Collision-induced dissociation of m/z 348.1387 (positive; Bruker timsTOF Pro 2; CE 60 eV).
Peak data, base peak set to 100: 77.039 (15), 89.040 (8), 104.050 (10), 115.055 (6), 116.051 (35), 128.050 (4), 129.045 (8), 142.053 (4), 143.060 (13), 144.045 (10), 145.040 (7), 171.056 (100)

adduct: [M+H]+
precursor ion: C17H22N3O3S+
fragments: 171.056 C10H7N2O+, 145.040 C8H5N2O+, 143.060 C9H7N2+, 128.050 C9H6N+, 104.050 C7H6N+, 77.039 C6H5+
formula: C17H21N3O3S
rdbe: 9
groups: amide; sulfone; benzene ring; piperidine; pyrazole
smiles: CS(=O)(=O)CC1CCCN(C(=O)c2cnn(-c3ccccc3)c2)C1
